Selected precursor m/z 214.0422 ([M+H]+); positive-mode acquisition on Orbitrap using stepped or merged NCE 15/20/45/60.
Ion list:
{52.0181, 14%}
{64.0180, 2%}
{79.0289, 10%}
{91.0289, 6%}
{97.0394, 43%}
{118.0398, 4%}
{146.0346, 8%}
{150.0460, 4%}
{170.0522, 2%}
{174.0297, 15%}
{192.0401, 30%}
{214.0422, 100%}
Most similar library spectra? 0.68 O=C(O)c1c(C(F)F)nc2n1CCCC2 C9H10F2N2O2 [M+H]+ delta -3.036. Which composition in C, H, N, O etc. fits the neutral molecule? C8H5F2N3O2. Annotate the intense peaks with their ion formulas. 174.0297 C8H4N3O2+, 150.0460 C7H5FN3+, 146.0346 C7H4N3O+. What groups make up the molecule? carboxylic acid, imidazole. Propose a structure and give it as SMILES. n12ccncc1nc(C(F)F)c2C(=O)O. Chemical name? 2-(difluoromethyl)imidazo[1,2-a]pyrazine-3-carboxylic acid.
